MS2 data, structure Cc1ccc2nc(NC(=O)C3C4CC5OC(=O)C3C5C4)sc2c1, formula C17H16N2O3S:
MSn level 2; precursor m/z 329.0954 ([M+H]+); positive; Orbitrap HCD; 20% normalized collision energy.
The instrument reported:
• 329.0959	100% C17H17N2O3S+
• 165.0483	19% C8H9N2S+
